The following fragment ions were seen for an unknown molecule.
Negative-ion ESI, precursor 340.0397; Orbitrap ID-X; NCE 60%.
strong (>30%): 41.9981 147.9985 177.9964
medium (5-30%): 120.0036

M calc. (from [M-H]-): 340.0397 + 1.0073 = 341.0470 Da
Mass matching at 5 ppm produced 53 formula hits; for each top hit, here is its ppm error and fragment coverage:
C16H11N3O4S -0.1 ppm, 100%
C11H14F2NO7P -1.8 ppm, 100%
C11H12ClN7O2S +2.4 ppm, 100%
C11H14F3N3O2S2 -2.9 ppm, 100%
C10H12N7O3PS +2.9 ppm, 100%
Result: C16H11N3O4S (-0.1 ppm, RDBE 13). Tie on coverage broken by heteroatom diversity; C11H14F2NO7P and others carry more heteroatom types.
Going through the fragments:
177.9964 C8H4NO2S-, loss of C8H6N2O2
41.9981 CNO-, loss of C15H10N2O3S; cyanate
Likely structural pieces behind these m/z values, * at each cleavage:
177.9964 *c1cc2cc([N+](=O)[O-])ccc2s1
These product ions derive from [N+](=O)([O-])c1ccc2sc(C(=O)Nc3ccc(C(N)=O)cc3)cc2c1, molecular formula C16H11N3O4S.
